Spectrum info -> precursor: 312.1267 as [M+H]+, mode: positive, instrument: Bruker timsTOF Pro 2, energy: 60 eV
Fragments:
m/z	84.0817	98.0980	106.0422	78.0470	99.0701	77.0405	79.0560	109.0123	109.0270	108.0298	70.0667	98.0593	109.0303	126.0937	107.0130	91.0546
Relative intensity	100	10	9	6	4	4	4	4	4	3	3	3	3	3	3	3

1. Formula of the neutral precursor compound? C15H21NO4S
2. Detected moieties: amide; benzene ring; piperidine
3. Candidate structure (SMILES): CC1CCCCN1C(=O)COc1ccc(S(C)(=O)=O)cc1
